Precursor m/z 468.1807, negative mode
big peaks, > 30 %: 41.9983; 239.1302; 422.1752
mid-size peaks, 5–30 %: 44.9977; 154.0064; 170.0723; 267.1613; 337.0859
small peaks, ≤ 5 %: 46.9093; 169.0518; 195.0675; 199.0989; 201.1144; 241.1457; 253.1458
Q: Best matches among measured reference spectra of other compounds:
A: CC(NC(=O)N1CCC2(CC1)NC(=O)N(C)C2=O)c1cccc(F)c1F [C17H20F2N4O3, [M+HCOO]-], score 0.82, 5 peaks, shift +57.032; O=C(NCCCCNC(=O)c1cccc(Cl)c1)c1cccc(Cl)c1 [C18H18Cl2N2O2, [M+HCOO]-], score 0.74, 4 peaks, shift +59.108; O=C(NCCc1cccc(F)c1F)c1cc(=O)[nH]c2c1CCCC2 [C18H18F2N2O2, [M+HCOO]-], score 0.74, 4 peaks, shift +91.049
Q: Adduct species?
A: [M+HCOO]-
Q: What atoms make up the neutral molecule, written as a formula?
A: C23H26ClN5O
Q: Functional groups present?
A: amide, benzene ring, pyridine, piperidine, aryl chloride
Q: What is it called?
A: 1-(2-CHLOROBENZOYL)-N-CYCLOPENTYL-1'H-SPIRO[PIPERIDINE-4,2'-PYRIDO[2,3-B]PYRAZIN]-3'-AMINE
Q: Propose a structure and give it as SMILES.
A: C(=O)(c1ccccc1Cl)N1CCC2(CC1)Nc1cccnc1N=C2NC1CCCC1
Q: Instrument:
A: Orbitrap ID-X, MSn scans merged into one pseudo-MS2
Q: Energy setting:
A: merged NCE 15/20/40/60
